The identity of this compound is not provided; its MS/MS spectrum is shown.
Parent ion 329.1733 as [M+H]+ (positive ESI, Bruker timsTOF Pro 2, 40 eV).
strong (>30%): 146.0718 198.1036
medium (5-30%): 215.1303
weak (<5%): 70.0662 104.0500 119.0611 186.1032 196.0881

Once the [M+H]+ adduct is accounted for, M = 329.1733 - 1.0073 = 328.1660 Da.
Formula: C16H20N6O2, +3.8 ppm, RDBE 10 (one of 41 candidates at 10 ppm).
The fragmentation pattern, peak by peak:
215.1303 C12H15N4+, loss of C4H6N2O2
198.1036 C12H12N3+, loss of C4H9N3O2
146.0718 C8H8N3+, loss of C8H13N3O2
70.0662 C4H8N+, loss of C12H13N5O2; pyrrolinium (proline/pyrrolidine immonium)
These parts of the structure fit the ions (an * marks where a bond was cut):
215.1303 *N1CCCC1c1nc(-c2ccccc2)n[nH]1
198.1036 *CCCC(*)c1nc(-c2ccccc2)n[nH]1
146.0718 *c1nc(-c2ccccc2)n[nH]1
70.0662 *C1CCCN1*
Formula C16H20N6O2 - structure CC(NC(N)=O)C(=O)N1CCCC1c1nc(-c2ccccc2)n[nH]1.
